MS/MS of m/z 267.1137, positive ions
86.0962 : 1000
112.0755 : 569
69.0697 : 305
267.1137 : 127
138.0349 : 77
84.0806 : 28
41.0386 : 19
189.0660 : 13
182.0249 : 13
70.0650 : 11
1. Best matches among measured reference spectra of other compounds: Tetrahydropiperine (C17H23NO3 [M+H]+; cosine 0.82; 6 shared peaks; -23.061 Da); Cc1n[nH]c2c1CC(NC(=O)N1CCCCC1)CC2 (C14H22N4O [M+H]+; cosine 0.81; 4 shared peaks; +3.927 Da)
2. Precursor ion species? [M+H]+
3. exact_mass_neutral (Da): 266.1067
4. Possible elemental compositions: C11H17F3N2S (-0.1 ppm), C13H15FN2O3 (-0.9 ppm), C14H19O3P (-2.8 ppm), C16H14N2O2 (+3.4 ppm); 10 CHNOPSFCl formulas within 5 ppm
5. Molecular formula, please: C13H15FN2O3
6. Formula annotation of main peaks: 112.0755 C6H10NO+, 86.0962 C5H12N+, 69.0697 C5H9+
7. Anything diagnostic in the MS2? 84.0806 = tetrahydropyridinium (piperidine type)
8. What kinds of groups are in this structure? carboxylic acid, urea, benzene ring, piperidine, aryl fluoride
9. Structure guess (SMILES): O=C(O)c1ccc(NC(=O)N2CCCCC2)c(F)c1
10. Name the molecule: 3-fluoro-4-[(piperidine-1-carbonyl)amino]benzoic acid
11. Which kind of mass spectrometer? Orbitrap ID-X
12. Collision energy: NCE 30
